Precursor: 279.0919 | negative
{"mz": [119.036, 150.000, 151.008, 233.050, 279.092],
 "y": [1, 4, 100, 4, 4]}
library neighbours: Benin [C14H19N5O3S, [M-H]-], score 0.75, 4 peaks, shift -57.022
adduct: [M-H]-
neutral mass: 280.0994
formula: C12H16N4O2S
smiles: CCOC(=O)CCC(C)Sc1nc2ncncc2[nH]1
instrument: Orbitrap ID-X
collision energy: 30% (normalized)
